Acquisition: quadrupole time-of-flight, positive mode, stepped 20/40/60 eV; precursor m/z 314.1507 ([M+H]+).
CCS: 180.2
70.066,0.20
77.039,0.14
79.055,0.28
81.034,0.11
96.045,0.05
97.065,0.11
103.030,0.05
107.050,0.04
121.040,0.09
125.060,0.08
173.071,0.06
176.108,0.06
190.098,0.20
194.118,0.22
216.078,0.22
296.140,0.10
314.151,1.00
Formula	C17H19N3O3
Precursor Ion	C17H20N3O3+
Smiles	N#Cc1ccc(OC2CCN(C(=O)C3CC4CCC3O4)C2)nc1
Name	rac-6-({1-[(1R,2S,4S)-7-oxabicyclo[2.2.1]heptane-2-carbonyl]pyrrolidin-3-yl}oxy)pyridine-3-carbonitrile
